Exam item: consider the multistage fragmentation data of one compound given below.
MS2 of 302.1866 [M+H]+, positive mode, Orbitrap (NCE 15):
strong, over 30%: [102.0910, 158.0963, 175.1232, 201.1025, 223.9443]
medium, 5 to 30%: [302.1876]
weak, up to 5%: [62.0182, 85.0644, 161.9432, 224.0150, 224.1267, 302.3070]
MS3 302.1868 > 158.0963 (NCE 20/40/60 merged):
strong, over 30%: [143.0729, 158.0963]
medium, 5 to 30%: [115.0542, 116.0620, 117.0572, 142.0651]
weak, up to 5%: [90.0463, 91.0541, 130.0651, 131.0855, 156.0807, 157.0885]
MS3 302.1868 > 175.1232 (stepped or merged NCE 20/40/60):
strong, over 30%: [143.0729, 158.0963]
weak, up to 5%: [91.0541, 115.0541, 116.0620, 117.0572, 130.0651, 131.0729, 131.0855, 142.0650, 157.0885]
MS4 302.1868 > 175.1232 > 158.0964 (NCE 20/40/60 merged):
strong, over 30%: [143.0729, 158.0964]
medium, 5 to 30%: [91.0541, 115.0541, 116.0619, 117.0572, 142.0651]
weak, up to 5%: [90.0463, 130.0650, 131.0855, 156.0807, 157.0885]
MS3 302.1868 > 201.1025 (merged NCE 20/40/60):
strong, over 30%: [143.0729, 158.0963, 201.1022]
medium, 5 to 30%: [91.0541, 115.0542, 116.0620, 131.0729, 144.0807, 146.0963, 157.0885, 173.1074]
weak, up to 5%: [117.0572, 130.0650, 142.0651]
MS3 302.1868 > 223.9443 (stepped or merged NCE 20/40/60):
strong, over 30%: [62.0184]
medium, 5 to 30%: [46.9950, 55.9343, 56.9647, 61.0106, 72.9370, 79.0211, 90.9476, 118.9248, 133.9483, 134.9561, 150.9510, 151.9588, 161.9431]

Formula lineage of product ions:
C17H24N3O2+ -(C6H12N2O2)-> C11H12N+
C17H24N3O2+ -(C6H9NO2)-> C11H15N2+ -(H3N)-> C11H12N+
C17H24N3O2+ -(C5H11NO)-> C12H13N2O+
Provide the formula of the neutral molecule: C17H23N3O2
Give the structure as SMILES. Cc1cccc2[nH]cc(CCNC(=O)NC3CCOCC3)c12
